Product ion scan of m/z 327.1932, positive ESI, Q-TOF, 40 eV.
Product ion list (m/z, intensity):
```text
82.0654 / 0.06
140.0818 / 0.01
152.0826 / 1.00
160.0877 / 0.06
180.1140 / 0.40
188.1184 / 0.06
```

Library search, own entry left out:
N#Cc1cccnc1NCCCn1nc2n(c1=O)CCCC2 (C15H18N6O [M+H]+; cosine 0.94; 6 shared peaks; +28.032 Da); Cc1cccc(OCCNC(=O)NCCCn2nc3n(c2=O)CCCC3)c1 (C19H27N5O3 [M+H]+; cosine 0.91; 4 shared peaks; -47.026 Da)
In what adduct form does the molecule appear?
[M+H]+
Candidate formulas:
C17H22N6O (+1.3 ppm), C16H32ClFOS (+3.9 ppm), C10H27N6O4P (+8.5 ppm), C14H26N6OS (-9.1 ppm); 33 CHNOPSFCl formulas within 10 ppm
Best-fit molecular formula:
C17H22N6O
PRECURSOR_FORMULA:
C17H23N6O+
MS2 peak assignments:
188.1184 C11H14N3+, 180.1140 C9H14N3O+, 160.0877 C9H10N3+, 152.0826 C7H10N3O+
Seeing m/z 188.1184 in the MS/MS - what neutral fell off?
C6H9N3O
Q: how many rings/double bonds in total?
10
Which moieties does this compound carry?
nitrile; pyridine
Write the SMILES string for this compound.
Cc1cc(C)c(C#N)c(NCCCn2nc3n(c2=O)CCCC3)n1
